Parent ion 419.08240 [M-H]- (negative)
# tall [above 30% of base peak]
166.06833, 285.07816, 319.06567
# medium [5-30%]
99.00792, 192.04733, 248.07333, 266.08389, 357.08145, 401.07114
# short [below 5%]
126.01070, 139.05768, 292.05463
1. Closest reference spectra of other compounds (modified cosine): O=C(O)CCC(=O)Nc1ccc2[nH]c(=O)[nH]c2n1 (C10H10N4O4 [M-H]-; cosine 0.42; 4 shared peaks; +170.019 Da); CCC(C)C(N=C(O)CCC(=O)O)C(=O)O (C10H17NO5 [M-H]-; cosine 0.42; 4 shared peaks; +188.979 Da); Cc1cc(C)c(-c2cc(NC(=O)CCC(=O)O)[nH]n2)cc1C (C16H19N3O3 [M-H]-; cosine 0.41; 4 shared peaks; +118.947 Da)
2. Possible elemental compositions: C14H16N10O2S2 (-0.6 ppm), C17H19ClF2N2O6 (-0.7 ppm), C20H21ClN2O4S (-3.3 ppm); 137 CHNOPSFCl formulas within 5 ppm
3. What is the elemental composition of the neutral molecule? C20H21ClN2O4S
4. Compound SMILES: CC1CCc2c(sc(NC(=O)CCC(=O)O)c2C(=O)Nc2ccc(Cl)cc2)C1
5. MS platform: Orbitrap ID-X
6. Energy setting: 30% (normalized)
